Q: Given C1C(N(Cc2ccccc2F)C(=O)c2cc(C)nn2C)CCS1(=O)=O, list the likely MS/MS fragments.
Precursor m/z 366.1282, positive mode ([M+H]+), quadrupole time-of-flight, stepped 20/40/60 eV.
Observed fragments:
#Mass,Abundance [%],Annotation
83.0292,7,
109.0451,100,C7H6F+
123.0557,70,C6H7N2O+
205.1137,6,
366.1291,49,C17H21FN3O3S+
Ion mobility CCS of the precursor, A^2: 183.1
